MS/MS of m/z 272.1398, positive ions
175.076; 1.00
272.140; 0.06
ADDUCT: [M+H]+
CANDIDATE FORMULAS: C8H17N9S (-0.9 ppm), C15H17N3O2 (+1.6 ppm), C10H20F3N3S (-1.8 ppm), C12H21ClF3N (+3.9 ppm); 10 CHNOPSFCl formulas within 5 ppm
FORMULA: C15H17N3O2
FRAGMENTS: 175.076 C11H11O2+
SMILES: CC1(C)COc2ccc(C(=O)NCc3ccn[nH]3)cc21
INSTRUMENT: Orbitrap ID-X
COLLISION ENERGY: NCE 20
